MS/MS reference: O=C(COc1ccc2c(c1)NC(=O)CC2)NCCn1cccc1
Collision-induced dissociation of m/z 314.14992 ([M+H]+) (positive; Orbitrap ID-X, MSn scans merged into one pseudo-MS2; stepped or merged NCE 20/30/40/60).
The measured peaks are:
LARGE (30-100%): 85.05206 176.07070 247.10788
MEDIUM (5-30%): 44.04946 57.05720 106.06507 120.08069 135.06780 148.07560 296.13981 297.12395 314.15013
